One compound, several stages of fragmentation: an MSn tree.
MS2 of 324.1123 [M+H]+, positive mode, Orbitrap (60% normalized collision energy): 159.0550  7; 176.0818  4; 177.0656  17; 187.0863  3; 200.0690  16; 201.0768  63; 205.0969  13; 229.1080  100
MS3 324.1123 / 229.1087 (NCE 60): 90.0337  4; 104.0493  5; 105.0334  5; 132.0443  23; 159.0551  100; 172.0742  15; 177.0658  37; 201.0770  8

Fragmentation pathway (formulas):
C13H18N5O3S+, minus CH5NO2S gives C12H13N4O+
Which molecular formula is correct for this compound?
C13H17N5O3S
Q: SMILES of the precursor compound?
O=S(C)(=O)N=C(N)Nc1nc(C)c2cc(OCC)ccc2n1
